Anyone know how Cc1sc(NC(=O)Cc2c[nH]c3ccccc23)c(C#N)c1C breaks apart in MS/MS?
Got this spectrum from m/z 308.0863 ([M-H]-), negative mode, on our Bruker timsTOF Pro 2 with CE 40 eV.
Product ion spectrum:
124.0231   100
128.0510   8
130.0669   20
150.0264   9
151.0339   11
308.0877   3
CCS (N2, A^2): 178.8
